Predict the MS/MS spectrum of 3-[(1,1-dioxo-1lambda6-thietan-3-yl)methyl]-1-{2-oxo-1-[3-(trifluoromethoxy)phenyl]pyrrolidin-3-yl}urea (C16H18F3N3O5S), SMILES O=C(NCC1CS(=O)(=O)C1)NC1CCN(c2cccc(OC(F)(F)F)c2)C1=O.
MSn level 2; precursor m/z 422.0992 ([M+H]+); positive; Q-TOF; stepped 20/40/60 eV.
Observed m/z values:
<peaks>
101.007, 5%
119.017, 12% "C4H7O2S+"
127.051, 4%
139.051, 6%
162.023, 4%
181.098, 2%
190.048, 13% "C8H7F3NO+"
217.029, 5%
245.060, 30%
259.070, 2%
422.100, 100% "C16H19F3N3O5S+"
</peaks>
